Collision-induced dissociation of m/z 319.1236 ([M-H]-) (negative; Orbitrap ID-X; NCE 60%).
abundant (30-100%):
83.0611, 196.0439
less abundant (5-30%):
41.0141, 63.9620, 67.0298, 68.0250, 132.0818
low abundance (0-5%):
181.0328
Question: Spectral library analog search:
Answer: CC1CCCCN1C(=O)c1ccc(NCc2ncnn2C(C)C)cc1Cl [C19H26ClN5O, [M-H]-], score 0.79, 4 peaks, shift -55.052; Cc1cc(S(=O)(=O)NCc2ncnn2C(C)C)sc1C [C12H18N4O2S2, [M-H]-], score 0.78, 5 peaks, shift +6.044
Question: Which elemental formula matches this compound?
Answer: C15H20N4O2S
Question: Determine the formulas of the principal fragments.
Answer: 196.0439 C9H10NO2S-; 68.0250 C2H2N3-; 67.0298 C3H3N2-
Question: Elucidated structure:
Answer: CC(C)n1ncnc1CNS(=O)(=O)c1ccc2c(c1)CCC2
